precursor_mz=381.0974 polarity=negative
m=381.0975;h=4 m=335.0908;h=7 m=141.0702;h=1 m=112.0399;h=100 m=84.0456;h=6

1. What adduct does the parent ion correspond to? [M+HCOO]-
2. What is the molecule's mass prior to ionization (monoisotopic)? 336.0989
3. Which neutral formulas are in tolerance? C15H17ClN4O3 (+0.8 ppm), C12H23ClF2O4S (+5.5 ppm), C7H22Cl2N8OS (-6.7 ppm); 92 CHNOPSFCl formulas within 10 ppm
4. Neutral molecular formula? C15H17ClN4O3
5. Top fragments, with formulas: 335.0908 C15H16ClN4O3-, 112.0399 C5H6NO2-, 84.0456 C4H6NO-
6. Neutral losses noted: CH2O2 (formic acid from the adduct) to 335.0908
7. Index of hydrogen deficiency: 9
8. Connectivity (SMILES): C1(N2CC(C(=O)NC)CC2=O)CN(C(=O)c2ccc(Cl)cn2)C1
9. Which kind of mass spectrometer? Bruker timsTOF Pro 2
10. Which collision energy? stepped 20/40/60 eV
11. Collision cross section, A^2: 187.8
